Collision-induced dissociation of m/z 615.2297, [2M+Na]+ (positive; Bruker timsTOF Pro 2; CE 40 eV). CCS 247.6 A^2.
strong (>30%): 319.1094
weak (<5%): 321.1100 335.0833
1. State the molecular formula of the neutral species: C14H20N2O3S
2. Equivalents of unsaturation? 6
